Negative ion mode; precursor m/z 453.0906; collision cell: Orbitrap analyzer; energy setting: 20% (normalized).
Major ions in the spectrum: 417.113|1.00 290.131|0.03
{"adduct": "[M+Cl]-", "candidate_formulas": "C20H20ClFN4O3 (+1.0 ppm), C15H21Cl2FN8O (+3.0 ppm), C11H24F5N4O3PS (-3.6 ppm); 108 CHNOPSFCl formulas within 5 ppm", "formula": "C20H20ClFN4O3", "neutral_losses": "ClH (hydrogen chloride) to 417.113", "smiles": "COc1ccc(F)c2[nH]c(C(=O)NC3CCN(C(=O)c4cc(Cl)c[nH]4)CC3)cc12"}
